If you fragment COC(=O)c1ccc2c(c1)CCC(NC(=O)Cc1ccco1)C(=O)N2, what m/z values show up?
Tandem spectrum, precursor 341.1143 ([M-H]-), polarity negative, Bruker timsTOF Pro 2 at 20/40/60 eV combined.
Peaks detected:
pk 131.0402 10 "C8H5NO-"
pk 145.0524 14
pk 176.0738 18 "C10H10NO2-"
pk 233.0930 100
pk 341.1177 5 "C18H17N2O5-"
CCS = 261.9
